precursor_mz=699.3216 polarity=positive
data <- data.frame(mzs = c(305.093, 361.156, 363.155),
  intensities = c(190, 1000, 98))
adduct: [2M+Na]+
formula: C17H26N2O3S
rdbe: 6
smiles: C1CCN(C(=O)c2cccc(CS(=O)(=O)NC(C)(C)C)c2)CC1
instrument: Bruker timsTOF Pro 2
collision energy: stepped 20/40/60 eV
ccs: 260.6
